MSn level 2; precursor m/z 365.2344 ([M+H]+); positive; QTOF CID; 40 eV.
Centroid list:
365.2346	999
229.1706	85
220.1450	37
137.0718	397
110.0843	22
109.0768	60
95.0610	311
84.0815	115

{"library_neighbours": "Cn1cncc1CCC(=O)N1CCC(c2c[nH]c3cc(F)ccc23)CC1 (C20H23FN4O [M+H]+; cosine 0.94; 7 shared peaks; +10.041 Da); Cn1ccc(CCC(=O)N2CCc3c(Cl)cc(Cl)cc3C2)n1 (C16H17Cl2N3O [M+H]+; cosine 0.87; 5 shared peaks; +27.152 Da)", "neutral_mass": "364.2263", "formula": "C22H28N4O", "fragments": "229.1706 C15H21N2+; 220.1450 C12H18N3O+; 137.0718 C7H9N2O+; 109.0768 C6H9N2+; 95.0610 C5H7N2+; 84.0815 C5H10N+", "smiles": "CCc1cccc2c(C3CCN(C(=O)CCc4cncn4C)CC3)c[nH]c12", "name": "1-[4-(7-ethyl-1H-indol-3-yl)piperidin-1-yl]-3-(1-methyl-1H-imidazol-5-yl)propan-1-one"}
